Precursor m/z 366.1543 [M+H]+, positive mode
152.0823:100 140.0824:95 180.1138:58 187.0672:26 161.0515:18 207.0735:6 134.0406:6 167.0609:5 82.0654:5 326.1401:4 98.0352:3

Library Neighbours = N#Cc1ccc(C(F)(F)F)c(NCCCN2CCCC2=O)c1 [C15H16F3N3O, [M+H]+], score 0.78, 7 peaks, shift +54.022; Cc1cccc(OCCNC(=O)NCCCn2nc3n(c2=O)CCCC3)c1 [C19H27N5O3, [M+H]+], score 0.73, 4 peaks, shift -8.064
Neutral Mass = 365.1463
Candidate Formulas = C17H18F3N5O (+1.9 ppm), C11H20F5N5O3 (-4.4 ppm), C17H24ClN5S (+8.0 ppm); 71 CHNOPSFCl formulas within 10 ppm
Formula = C17H18F3N5O
Groups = aniline nitrogen, nitrile, benzene ring, trifluoromethyl
Smiles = C1CCCc2nn(CCCNc3cc(C#N)ccc3C(F)(F)F)c(=O)n21
Instrument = Bruker timsTOF Pro 2
Collision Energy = 40 eV
Ccs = 182.0
